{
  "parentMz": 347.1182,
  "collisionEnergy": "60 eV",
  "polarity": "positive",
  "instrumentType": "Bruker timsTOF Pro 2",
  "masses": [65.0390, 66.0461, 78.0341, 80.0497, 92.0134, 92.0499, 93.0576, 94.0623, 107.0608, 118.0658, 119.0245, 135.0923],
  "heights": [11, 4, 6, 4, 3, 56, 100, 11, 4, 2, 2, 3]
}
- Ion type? [M+H]+
- Proposed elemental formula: C16H18N4O3S
- Major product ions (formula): 107.0608 C6H7N2+, 93.0576 C6H7N+, 92.0499 C6H6N+, 80.0497 C5H6N+, 78.0341 C5H4N+
- What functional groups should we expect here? sulfonamide, pyridine
- Translate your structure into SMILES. CCc1noc2ncc(S(=O)(=O)N(CC)Cc3ccccn3)cc12
